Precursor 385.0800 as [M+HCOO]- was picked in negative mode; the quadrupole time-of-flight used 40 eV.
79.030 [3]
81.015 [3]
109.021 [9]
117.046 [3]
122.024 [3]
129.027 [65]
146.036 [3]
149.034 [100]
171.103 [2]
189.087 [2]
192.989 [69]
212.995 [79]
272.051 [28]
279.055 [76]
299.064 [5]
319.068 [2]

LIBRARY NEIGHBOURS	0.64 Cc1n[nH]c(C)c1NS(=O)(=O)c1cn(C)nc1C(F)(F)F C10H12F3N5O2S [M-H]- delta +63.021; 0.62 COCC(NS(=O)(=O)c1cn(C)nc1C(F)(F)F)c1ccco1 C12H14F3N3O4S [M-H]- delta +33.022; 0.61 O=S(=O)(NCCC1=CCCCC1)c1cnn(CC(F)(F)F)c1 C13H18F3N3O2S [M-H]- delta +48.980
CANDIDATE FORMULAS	C11H15F3N4O3S (+0.3 ppm), C18H22Cl2S (-0.4 ppm), C15H17ClN2O5 (-2.4 ppm), C9H20F3N2O4PS (-4.6 ppm), C19H17ClN2S (+5.0 ppm); 98 CHNOPSFCl formulas within 10 ppm
FORMULA	C11H15F3N4O3S
FRAGMENTS	279.055 C11H11N4O3S-, 272.051 C10H11FN3O3S-, 192.989 C5H3F2N2O2S-, 149.034 C5H4F3N2-, 129.027 C5H3F2N2-, 109.021 C5H2FN2-
SMILES	CCC1C(=O)NCCN1S(=O)(=O)c1cnn(CC(F)(F)F)c1
NAME	3-ethyl-4-{[1-(2,2,2-trifluoroethyl)-1H-pyrazol-4-yl]sulfonyl}piperazin-2-one
